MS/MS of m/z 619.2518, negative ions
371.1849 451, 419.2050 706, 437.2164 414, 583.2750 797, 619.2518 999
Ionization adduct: [M+Cl]-
What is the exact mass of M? 584.2833
Possible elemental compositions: C29H43F2N2O6P (-0.5 ppm), C29H44O12 (-1.5 ppm), C20H46FN4O12P (-1.7 ppm), C27H42F5N2O4P (+3.7 ppm); 221 CHNOPSFCl formulas within 5 ppm
Chemical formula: C29H44O12
Precursor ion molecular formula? C29H44ClO12-
Assigned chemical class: Lipids and lipid-like molecules > Steroids and steroid derivatives > Steroid lactones
Key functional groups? lactone; alcohol; glycoside; steroid-type tetracycle
SMILES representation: CC1OC(OC2CC(O)C3(CO)C4C(O)CC5(C)C(C6=CC(=O)OC6)CCC5(O)C4CCC3(O)C2)C(O)C(O)C1O
Chemical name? ouabain
MS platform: Orbitrap ID-X
Which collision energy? NCE 30
